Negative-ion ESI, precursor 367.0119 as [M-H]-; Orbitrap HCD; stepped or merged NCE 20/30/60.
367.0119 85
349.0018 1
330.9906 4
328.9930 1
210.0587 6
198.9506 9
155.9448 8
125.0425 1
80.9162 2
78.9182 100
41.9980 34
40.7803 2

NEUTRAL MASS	368.0194
FORMULA	C15H17BrN2O2S
FRAGMENTS	210.0587 C10H12NO2S-; 198.9506 C6H4BrN2O-; 155.9448 C5H3BrN-; 78.9182 Br-; 41.9980 CNO-
DIAGNOSTIC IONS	78.9182 = bromide; 41.9980 = cyanate
SMILES	O=C(NCCC(CCO)c1cccs1)c1cncc(Br)c1
